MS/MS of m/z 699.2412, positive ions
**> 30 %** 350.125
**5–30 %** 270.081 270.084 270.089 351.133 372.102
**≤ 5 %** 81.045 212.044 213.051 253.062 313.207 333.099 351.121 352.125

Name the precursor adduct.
[2M+H]+
What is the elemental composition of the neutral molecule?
C18H15N5O3
Give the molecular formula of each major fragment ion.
350.125 C18H16N5O3+
How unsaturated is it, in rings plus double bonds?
14
Key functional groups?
amide, pyridine, furan, imidazole
Deduced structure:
O=C(NCc1ncc[nH]1)c1cc(-c2ccco2)nc2onc(C3CC3)c12
Instrument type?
Bruker timsTOF Pro 2
Collision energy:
40 eV
CCS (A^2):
248.0
